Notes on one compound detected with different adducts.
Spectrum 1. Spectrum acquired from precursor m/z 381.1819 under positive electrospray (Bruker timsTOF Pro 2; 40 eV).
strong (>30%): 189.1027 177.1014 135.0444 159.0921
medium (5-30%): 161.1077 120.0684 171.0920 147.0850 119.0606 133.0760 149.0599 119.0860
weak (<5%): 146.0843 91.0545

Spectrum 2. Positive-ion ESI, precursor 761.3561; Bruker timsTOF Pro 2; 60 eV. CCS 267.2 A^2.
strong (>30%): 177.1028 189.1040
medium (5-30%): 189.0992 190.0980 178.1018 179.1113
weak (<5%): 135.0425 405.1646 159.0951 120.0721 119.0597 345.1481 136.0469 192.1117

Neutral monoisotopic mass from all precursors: 380.1746 from 381.1819 as [M+H]+; 380.1744 from 761.3561 as [2M+H]+.
FORMULA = C22H24N2O4
FRAGMENTS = from the [2M+H]+ precursor, 189.1040 C11H13N2O+, 178.1018 C11H14O2+, 177.1028 C10H13N2O+
SMILES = CC1(C)Cc2cccc(OCC(=O)Nc3ccccc3N3CCCC3=O)c2O1
NAME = 2-[(2,2-dimethyl-2,3-dihydro-1-benzofuran-7-yl)oxy]-N-[2-(2-oxopyrrolidin-1-yl)phenyl]acetamide
